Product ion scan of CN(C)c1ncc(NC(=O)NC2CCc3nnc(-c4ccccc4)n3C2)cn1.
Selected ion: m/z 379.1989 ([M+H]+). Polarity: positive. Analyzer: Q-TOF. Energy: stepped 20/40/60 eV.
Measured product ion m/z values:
strong (>30%): 241.110 379.200
medium (5-30%): 104.050 139.099 159.080 165.078 198.103 215.130
weak (<5%): 122.036 146.072 150.054 163.062 172.087
